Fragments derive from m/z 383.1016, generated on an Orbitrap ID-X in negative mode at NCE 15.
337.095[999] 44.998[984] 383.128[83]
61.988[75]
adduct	[M+HCOO]-
formula	C16H19ClN2O4
rdbe	8
smiles	COC(C)(CNC(=O)CN1C(=O)CCC1=O)c1cccc(Cl)c1
